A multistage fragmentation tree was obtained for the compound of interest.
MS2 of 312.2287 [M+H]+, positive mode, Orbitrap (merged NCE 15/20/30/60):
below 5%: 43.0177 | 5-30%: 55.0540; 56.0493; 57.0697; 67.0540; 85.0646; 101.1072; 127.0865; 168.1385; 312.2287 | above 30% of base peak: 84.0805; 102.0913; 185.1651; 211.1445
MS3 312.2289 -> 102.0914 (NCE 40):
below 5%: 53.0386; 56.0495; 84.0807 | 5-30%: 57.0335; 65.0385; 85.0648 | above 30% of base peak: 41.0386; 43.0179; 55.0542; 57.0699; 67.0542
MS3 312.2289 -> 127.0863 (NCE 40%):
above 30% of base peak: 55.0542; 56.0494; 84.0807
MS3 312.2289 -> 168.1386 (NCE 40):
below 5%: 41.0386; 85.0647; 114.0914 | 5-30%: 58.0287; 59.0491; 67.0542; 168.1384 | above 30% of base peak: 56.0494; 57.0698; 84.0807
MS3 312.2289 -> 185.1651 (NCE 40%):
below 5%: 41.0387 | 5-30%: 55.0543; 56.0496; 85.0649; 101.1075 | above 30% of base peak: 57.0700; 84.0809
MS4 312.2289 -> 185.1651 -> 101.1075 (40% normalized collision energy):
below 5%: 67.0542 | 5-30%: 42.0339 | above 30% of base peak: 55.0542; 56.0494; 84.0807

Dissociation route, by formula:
C16H30N3O3+ -(C11H18N2O2)-> C5H12NO+
C16H30N3O3+ -(C10H19NO2)-> C6H11N2O+
C16H30N3O3+ -(C6H12N2O2)-> C10H18NO+
C16H30N3O3+ -(C6H9NO2)-> C10H21N2O+ -(C5H8O)-> C5H13N2+
Formula: C16H29N3O3
Smiles: CC(C)CC(=O)N1CCC(NC(=O)NC2CCOCC2)CC1
